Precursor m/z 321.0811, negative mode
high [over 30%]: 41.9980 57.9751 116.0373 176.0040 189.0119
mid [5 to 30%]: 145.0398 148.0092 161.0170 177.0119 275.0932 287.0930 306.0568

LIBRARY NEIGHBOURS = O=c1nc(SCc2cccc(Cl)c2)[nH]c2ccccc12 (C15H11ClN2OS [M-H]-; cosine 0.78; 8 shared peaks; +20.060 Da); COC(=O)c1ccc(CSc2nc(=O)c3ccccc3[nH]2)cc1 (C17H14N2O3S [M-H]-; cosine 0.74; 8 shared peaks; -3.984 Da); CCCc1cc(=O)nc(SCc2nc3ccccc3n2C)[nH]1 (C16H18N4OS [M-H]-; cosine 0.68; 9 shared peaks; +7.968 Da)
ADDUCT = [M-H]-
FORMULA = C17H14N4OS
FRAGMENTS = 176.0040 C8H4N2OS-; 116.0373 C7H4N2-; 41.9980 CNO-
SMILES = C(Sc1nc(=O)c2ccccc2[nH]1)c1nc2ccccc2n1C
INSTRUMENT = Orbitrap ID-X
COLLISION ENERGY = NCE 60%
